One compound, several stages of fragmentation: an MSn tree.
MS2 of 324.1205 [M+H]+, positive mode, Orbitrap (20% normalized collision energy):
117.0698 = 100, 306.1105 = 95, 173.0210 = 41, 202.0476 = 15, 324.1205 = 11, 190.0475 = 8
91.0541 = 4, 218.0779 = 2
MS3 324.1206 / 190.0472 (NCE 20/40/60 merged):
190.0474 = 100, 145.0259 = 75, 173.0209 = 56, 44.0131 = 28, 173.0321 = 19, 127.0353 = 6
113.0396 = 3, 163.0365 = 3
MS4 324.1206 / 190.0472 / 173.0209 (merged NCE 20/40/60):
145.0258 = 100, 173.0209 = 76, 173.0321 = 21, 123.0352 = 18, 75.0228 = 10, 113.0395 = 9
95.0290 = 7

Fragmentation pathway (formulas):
C17H17F3NO2+, minus C9H10O gives C8H7F3NO+, minus H3N gives C8H4F3O+
From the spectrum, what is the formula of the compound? C17H16F3NO2
What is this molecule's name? N-(2-hydroxy-3-phenylpropyl)-3-(trifluoromethyl)benzamide
Which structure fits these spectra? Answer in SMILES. c1(C(=O)NCC(O)Cc2ccccc2)cccc(C(F)(F)F)c1
